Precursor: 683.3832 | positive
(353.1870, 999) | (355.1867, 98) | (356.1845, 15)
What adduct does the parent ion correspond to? [2M+Na]+. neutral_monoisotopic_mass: 330.1977. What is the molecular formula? C16H30N2O3S. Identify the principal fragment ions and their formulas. 353.1870 C16H30N2NaO3S+. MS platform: Bruker timsTOF Pro 2. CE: 40 eV. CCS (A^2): 254.5.
